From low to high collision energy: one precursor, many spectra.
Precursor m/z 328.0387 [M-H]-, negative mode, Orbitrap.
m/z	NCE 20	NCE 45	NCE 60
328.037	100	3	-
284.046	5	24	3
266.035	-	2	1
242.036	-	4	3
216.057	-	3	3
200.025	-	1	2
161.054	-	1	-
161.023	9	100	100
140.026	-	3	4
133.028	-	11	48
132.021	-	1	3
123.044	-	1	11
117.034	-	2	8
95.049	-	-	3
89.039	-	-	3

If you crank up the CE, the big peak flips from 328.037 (C17H11ClNO4-) to 161.023 (C9H5O3-).
Question: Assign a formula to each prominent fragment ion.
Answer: 284.046 C16H11ClNO2-; 161.023 C9H5O3-; 133.028 C8H5O2-
Question: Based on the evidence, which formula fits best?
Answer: C17H12ClNO4
Question: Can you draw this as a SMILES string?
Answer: Cc1ccc(Cl)cc1NC(=O)c1cc2ccc(O)cc2oc1=O
